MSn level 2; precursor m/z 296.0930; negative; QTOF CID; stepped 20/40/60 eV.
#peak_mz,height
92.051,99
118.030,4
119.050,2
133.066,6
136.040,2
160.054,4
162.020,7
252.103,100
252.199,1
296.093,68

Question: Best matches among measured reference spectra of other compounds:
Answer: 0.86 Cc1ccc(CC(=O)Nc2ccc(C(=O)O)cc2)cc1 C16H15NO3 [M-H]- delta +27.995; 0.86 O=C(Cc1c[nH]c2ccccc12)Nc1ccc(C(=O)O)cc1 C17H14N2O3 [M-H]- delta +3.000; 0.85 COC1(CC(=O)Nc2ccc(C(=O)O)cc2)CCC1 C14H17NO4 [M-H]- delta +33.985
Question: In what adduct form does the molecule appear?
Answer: [M-H]-
Question: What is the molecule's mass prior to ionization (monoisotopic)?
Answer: 297.1001
Question: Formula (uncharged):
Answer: C17H15NO4
Question: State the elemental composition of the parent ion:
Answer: C17H14NO4-
Question: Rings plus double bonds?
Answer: 11
Question: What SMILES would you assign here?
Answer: O=C(Cc1ccc2c(c1)CCO2)Nc1ccc(C(=O)O)cc1
